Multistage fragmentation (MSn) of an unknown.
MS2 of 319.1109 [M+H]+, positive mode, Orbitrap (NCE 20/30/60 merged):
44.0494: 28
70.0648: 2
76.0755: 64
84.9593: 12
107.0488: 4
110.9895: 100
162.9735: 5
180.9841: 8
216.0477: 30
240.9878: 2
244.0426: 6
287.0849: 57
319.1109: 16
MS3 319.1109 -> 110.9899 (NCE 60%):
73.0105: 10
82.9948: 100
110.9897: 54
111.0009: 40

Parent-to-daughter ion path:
C16H19N2O3S+ -(C11H16N2O2)-> C5H3OS+
{"formula": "C16H18N2O3S", "smiles": "COCCNC(=O)Cc1ccc(NC(=O)c2ccsc2)cc1"}
